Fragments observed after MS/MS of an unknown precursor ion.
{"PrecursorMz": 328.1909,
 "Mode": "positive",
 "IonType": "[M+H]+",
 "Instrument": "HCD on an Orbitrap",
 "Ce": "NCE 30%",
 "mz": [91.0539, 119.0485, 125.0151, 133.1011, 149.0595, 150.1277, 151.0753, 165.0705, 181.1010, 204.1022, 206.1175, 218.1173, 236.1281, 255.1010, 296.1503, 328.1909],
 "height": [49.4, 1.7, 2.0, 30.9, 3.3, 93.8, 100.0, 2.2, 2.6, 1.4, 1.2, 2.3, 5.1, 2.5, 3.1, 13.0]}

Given [M+H]+, one obtains M = 328.1909 - 1.0073 = 327.1836 Da.
Exam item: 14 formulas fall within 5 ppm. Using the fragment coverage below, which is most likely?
C20H25NO3 +0.5 ppm, 97%
C18H27F2NS +1.2 ppm, 60%
C17H26FNO4 -2.9 ppm, 95%
C15H26ClN5O +3.2 ppm, 94%
C14H26N5O2P +3.7 ppm, 96%
Top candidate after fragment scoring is C20H25NO3 at +0.5 ppm with RDBE 9.
Diagnostic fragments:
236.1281 C13H18NO3+, loss of toluene (C7H8)
151.0753 C9H11O2+, loss of C11H15NO
150.1277 C10H16N+, loss of C10H10O3
149.0595 C9H9O2+, loss of C11H17NO
133.1011 C10H13+, loss of C10H13NO3
91.0539 C7H7+, loss of C13H19NO3; benzyl/tropylium
Product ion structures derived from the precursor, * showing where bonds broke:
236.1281 *CCCNC(=O)Cc1ccc(OC)c(OC)c1
151.0753 *Cc1ccc(OC)c(OC)c1
150.1277 *NCCCCc1ccccc1
149.0595 *Cc1ccc(OC)c(OC)c1
In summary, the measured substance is c1ccc(CCCCNC(=O)Cc2ccc(OC)c(OC)c2)cc1, of composition C20H25NO3.
